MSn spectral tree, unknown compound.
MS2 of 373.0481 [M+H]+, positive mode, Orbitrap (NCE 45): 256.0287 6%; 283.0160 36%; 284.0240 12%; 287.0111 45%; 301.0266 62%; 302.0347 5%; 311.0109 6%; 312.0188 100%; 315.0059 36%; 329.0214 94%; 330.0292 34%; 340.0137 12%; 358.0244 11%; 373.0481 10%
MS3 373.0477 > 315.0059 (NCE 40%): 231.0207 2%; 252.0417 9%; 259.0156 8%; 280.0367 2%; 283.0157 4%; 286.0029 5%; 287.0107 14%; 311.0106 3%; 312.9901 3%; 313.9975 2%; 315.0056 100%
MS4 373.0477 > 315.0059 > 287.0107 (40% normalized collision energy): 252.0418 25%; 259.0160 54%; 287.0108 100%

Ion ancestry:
C19H14ClO6+ -(C3H6O)-> C16H8ClO5+ -(CO)-> C15H8ClO4+
{"formula": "C19H13ClO6", "name": "Austocystin A", "smiles": "COc1c(Cl)ccc2oc3cc4c(c(OC)c3c(=O)c12)C1C=COC1O4", "main_family": "Trichocomaceae"}
